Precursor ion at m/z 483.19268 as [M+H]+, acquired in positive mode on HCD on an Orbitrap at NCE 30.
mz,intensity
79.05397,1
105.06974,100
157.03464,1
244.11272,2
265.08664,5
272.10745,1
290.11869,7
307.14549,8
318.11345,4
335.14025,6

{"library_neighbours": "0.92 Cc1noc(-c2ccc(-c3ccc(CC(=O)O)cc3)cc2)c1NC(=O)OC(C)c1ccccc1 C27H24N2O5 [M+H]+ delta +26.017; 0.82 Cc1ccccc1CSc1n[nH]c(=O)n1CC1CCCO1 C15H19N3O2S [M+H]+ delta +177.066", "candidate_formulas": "C27H31O6P (-0.9 ppm), C19H27FN8O4S (-1.2 ppm), C29H26N2O5 (+2.6 ppm), C17H32FN6O5PS (-4.7 ppm); 151 CHNOPSFCl formulas within 5 ppm", "formula": "C29H26N2O5", "fragments": "335.14025 C20H19N2O3+; 318.11345 C20H16NO3+; 307.14549 C19H19N2O2+; 290.11869 C19H16NO2+; 105.06974 C8H9+", "rdbe": "18", "smiles": "Cc1noc(-c2ccc(-c3ccc(C4(C(=O)O)CC4)cc3)cc2)c1NC(=O)OC(C)c1ccccc1"}
